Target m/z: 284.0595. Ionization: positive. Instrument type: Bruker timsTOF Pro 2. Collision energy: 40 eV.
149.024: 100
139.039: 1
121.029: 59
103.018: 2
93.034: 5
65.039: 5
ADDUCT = [M+H]+
FORMULA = C12H13NO5S
SMILES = O=C(O)c1cccc(C(=O)NC2CCS(=O)(=O)C2)c1
